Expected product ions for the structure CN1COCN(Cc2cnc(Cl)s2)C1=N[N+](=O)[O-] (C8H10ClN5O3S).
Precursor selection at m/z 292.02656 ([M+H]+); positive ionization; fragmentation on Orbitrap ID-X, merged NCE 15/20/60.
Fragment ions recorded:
69.04472:190[C3H5N2+] 108.05568:136[C5H6N3+] 122.07131:117 131.96695:361[C4H3ClNS+] 152.02780:233[C6H6N3S+] 181.05445:153[C7H9N4S+] 210.05734:218[C8H10N4OS+] 211.06516:999[C8H11N4OS+]
